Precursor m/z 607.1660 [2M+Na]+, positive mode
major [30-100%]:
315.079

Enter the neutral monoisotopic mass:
292.0882
Assigned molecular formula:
C14H16N2O3S
Instrument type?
Bruker timsTOF Pro 2
CE:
20 eV
Collision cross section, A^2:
226.6
